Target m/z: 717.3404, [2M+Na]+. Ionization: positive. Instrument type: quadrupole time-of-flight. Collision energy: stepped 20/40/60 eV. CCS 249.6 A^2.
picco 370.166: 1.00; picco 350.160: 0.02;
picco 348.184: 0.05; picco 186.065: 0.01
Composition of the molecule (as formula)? C17H22FN5O2. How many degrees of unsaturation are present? 9. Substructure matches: amide, tertiary amine, pyrrolidine. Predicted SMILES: Cc1cnc(C(=O)N(C)CC2CC(F)CN2Cc2cc(C)no2)cn1.
